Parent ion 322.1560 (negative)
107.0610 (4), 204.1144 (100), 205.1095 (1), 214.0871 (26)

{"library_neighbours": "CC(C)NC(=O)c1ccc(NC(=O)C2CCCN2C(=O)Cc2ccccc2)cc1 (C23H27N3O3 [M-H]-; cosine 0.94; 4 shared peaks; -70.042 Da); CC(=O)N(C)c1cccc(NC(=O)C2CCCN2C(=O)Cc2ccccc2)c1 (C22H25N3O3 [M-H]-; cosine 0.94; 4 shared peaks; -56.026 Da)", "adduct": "[M-H]-", "formula": "C19H21N3O2", "smiles": "Cc1ccnc(NC(=O)C2CCCN2C(=O)Cc2ccccc2)c1", "instrument": "Bruker timsTOF Pro 2", "collision_energy": "20 eV", "ccs": "184.1"}
